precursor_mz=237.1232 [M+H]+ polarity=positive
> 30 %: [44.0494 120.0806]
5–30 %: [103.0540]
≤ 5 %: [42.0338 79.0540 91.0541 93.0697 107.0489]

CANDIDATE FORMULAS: C10H18F2N2S (+0.2 ppm), C12H16N2O3 (-0.7 ppm), C7H17ClN6O (+2.9 ppm), C6H17N6O2P (+3.7 ppm)
FORMULA: C12H16N2O3
FRAGMENTS: 120.0806 C8H10N+, 103.0540 C8H7+, 93.0697 C7H9+, 44.0494 C2H6N+
CLASS: Amino acids, peptides, and analogues
SMILES: CC(N)C(=O)NC(Cc1ccccc1)C(=O)O
NAME: Ala-phe
INSTRUMENT: Orbitrap ID-X
COLLISION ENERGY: 60% (normalized)
